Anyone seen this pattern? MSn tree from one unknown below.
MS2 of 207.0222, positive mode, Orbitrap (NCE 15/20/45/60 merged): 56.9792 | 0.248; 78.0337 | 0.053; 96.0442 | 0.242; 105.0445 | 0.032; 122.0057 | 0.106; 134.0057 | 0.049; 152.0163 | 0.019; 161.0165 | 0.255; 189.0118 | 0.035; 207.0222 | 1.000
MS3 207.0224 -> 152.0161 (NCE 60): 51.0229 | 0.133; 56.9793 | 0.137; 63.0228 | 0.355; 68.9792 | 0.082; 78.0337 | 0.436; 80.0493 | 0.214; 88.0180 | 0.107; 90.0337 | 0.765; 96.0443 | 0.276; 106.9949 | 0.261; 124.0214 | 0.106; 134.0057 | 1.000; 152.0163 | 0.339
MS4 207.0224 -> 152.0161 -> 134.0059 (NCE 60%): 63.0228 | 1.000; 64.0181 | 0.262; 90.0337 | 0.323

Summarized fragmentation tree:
C9H7N2O2S+ -(C2HNO)-> C7H6NOS+ -(H2O)-> C7H4NS+
Question: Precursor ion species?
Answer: [M+H]+
Question: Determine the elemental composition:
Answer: C9H6N2O2S
Question: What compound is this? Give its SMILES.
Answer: n1c(C(=O)O)csc1-c1ccccn1
